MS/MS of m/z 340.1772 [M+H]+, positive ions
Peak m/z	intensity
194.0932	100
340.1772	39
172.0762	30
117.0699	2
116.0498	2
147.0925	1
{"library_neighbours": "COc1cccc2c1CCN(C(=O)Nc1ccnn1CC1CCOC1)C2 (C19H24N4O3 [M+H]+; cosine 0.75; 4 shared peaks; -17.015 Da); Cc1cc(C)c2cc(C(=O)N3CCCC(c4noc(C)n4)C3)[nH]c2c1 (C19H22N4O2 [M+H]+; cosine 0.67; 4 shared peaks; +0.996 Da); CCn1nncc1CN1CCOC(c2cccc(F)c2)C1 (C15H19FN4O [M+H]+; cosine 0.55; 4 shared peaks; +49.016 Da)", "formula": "C18H21N5O2", "fragments": "194.0932 C9H12N3O2+", "smiles": "CN(Cc1ccc(C#N)cc1)C(=O)Nc1ccnn1CC1CCOC1", "instrument": "Bruker timsTOF Pro 2", "collision_energy": "20 eV", "ccs": "184.2"}
